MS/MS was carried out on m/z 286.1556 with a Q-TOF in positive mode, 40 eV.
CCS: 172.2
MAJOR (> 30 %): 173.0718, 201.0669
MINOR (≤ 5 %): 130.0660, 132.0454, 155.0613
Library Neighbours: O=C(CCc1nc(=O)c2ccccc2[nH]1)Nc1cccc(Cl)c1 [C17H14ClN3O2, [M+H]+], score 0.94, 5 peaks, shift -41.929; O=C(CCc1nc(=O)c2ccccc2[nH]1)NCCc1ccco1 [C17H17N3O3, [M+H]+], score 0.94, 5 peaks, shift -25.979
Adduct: [M+H]+
Formula: C16H19N3O2
Precursor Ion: C16H20N3O2+
Smiles: O=c1[nH]c(CCC(=O)NC(C)C2CC2)nc2ccccc12
